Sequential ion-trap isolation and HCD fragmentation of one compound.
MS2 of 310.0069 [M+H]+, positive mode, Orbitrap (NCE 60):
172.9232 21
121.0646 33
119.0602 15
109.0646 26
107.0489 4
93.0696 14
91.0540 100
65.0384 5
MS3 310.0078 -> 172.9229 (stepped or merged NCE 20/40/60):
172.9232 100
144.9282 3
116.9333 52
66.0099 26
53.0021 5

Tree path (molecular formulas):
C13H13BrNO3+ -(C8H11NO)-> C5H2BrO2+
- What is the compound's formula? C13H12BrNO3
- SMILES: COc1ccccc1CNC(=O)c1ccc(Br)o1
